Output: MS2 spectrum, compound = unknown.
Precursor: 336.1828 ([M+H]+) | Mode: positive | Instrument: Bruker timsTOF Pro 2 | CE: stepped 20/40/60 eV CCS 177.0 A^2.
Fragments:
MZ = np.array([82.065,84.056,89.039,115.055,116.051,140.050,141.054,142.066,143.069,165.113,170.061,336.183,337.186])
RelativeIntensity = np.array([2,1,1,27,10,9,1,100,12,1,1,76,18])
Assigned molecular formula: C19H21N5O. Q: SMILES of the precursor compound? Cc1cc(C(=O)N2CCC(c3nncn3C)CC2)nc2ccccc12.
